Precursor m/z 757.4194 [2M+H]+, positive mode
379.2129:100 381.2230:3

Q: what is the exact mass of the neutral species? 378.2056
Q: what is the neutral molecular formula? C22H26N4O2
double_bond_equivalents: 12
Instrument: Bruker timsTOF Pro 2
CE: 20 eV
CCS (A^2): 268.2
